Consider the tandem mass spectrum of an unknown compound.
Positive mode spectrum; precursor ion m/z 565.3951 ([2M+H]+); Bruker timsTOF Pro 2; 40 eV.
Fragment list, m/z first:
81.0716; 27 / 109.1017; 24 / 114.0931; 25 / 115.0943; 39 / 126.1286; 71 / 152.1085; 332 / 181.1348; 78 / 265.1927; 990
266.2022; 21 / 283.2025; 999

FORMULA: C15H26N2O3
GROUPS: carboxylic acid, urea, piperidine
SMILES: CC(C)C(CNC(=O)N1CCC(C2CC2)CC1)C(=O)O
